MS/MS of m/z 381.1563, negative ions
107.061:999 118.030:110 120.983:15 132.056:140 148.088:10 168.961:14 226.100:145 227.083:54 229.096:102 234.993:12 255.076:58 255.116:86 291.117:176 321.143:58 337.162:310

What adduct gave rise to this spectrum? [M-H]-. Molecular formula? C20H22N4O4. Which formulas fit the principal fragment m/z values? 226.100 C13H12N3O-; 132.056 C7H6N3-; 107.061 C6H7N2-. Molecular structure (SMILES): Cc1ncc(C(=O)Nc2cccc(C(=O)N3CCCCC3C(=O)O)c2)c(C)n1. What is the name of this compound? 1-[3-(2,4-dimethylpyrimidine-5-amido)benzoyl]piperidine-2-carboxylic acid. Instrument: Bruker timsTOF Pro 2. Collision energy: 40 eV. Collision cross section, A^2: 202.7.
